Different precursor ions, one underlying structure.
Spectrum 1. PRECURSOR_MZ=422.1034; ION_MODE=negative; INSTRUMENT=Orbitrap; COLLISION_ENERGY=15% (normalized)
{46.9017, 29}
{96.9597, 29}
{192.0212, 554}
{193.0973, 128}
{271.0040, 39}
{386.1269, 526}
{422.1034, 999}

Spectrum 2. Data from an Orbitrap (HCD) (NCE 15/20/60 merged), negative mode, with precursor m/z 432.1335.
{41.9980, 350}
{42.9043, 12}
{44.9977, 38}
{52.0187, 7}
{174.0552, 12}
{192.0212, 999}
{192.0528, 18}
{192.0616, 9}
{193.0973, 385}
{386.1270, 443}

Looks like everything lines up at 387.1340 from 422.1034 as [M+Cl]-, 387.1353 from 432.1335 as [M+HCOO]- neutral.
FORMULA	C20H22ClN3O3
FRAGMENTS	from the [M+HCOO]- precursor, 386.1270 C20H21ClN3O3-, 41.9980 CNO-
SMILES	O=C(NC1CC(=O)N(c2ccc(Cl)cc2)C1)N(CCO)Cc1ccccc1
